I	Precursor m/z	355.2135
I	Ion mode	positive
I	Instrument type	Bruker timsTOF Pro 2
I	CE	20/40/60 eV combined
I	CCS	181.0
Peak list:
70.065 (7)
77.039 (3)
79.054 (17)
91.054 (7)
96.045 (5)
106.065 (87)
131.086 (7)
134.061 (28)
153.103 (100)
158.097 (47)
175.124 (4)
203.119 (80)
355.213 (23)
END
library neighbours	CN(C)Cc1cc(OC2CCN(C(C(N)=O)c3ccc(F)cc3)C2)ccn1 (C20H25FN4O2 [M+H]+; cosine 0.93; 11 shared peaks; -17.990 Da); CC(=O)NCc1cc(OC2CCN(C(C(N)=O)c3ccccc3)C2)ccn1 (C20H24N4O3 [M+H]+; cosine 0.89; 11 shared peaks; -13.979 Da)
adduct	[M+H]+
formula	C20H26N4O2
diagnostic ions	91.054 = benzyl/tropylium; 77.039 = phenyl; 70.065 = pyrrolinium (proline/pyrrolidine immonium)
smiles	CN(C)Cc1cc(OC2CCN(C(C(N)=O)c3ccccc3)C2)ccn1
name	2-[3-({2-[(dimethylamino)methyl]pyridin-4-yl}oxy)pyrrolidin-1-yl]-2-phenylacetamide
